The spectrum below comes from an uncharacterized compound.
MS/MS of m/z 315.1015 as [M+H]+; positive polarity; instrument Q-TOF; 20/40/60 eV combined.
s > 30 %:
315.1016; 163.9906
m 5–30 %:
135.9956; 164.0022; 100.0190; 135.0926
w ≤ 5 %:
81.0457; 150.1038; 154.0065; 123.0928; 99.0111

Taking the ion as [M+H]+, the neutral mass is 315.1015 - 1.0073 = 314.0942 Da.
formula_candidates=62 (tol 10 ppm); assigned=C16H15ClN4O; error=+2.5 ppm; rdbe=11
Interpreting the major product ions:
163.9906 C8H3ClNO+, loss of C8H13N3
135.9956 C7H3ClN+, loss of C9H13N3O
135.0926 C8H11N2+, loss of C8H5ClN2O
100.0190 C7H2N+, loss of C9H14ClN3O
Bond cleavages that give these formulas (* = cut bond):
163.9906 *C(=O)c1cc(C#N)ccc1Cl
135.9956 *c1cc(C#N)ccc1Cl
135.0926 *CCCC(C*)c1ccn[nH]1
100.0190 *c1ccc(C#N)cc1*
The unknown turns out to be 4-chloro-3-[3-(1H-pyrazol-5-yl)piperidine-1-carbonyl]benzonitrile; its formula is C16H15ClN4O and its SMILES is N#Cc1ccc(Cl)c(C(=O)N2CCCC(c3ccn[nH]3)C2)c1.
